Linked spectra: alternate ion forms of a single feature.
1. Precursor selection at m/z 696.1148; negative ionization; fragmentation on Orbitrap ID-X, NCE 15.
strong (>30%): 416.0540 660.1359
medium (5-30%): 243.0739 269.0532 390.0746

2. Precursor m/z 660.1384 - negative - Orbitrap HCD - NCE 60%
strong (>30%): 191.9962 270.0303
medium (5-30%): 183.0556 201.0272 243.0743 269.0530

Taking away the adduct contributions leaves 661.1454 from 696.1148 as [M+Cl]-, 661.1457 from 660.1384 as [M-H]-.
What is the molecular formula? C32H23ClF3N7O4. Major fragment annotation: from the [M-H]- precursor, 191.9962 C8H3ClN3O-; 183.0556 C11H7N2O-. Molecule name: EGFR-IN-8. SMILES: FC(F)(F)c1cc(NC(=O)Nc2cccc(-c3nc(-c4ccc(NC(=O)c5cccnc5)cc4Cl)no3)c2)ccc1NC(=O)C1CC1.
